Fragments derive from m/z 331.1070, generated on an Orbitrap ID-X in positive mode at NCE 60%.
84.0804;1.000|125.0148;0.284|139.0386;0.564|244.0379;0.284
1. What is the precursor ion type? [M+H]+
2. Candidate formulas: C15H15ClN6O (+0.4 ppm), C12H15F5N2O3 (-1.7 ppm), C13H19F4O3P (-3.2 ppm); 38 CHNOPSFCl formulas within 5 ppm
3. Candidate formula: C15H15ClN6O
4. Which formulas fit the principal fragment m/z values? 125.0148 C7H6Cl+; 84.0804 C5H10N+
5. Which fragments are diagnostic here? 125.0148 = chlorobenzyl, 84.0804 = tetrahydropyridinium (piperidine type)
6. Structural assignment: c12nonc1nc(Nc1cccc(Cl)c1)c(N1CCCCC1)n2
